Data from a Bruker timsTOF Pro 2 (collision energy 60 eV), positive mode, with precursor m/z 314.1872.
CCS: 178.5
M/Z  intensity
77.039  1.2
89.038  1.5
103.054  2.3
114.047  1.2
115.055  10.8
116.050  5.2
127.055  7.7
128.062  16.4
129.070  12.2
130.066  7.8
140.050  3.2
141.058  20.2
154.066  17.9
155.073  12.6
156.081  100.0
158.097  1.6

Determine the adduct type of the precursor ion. [M+H]+
Neutral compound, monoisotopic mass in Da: 313.1790
Elemental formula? C18H23N3O2
Functional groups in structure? amide; alcohol; tertiary amine; benzene ring; pyridine; piperidine
Inferred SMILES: Cc1ccc2cc(CN3CCCC(O)(CC(N)=O)C3)ccc2n1
